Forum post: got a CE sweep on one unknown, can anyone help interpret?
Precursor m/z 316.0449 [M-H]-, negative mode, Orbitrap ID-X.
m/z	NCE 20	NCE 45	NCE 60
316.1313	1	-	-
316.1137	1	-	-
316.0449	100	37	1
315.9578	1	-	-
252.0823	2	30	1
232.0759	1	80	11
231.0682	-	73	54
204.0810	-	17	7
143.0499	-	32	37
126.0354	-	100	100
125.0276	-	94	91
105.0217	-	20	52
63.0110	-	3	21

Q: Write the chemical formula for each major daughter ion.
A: 105.0217 C6H3NO-
Q: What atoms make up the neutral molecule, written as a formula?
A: C16H12FNO3S
Q: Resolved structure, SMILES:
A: O=S(=O)(Nc1cccc(O)c1F)c1cccc2ccccc12
